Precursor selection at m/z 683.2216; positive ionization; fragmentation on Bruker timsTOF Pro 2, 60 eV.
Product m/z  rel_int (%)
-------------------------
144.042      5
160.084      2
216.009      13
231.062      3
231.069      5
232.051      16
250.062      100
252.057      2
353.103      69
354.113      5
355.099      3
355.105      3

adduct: [2M+Na]+
formula: C16H18N4O2S
precursor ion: C32H36N8NaO4S2+
fragments: 232.051 C9H11N3NaOS+; 144.042 C7H7NNaO+
groups: amide, imide, thioether, benzene ring
smiles: O=C(CSc1nnc(C2CCCC2)[nH]1)NC(=O)c1ccccc1
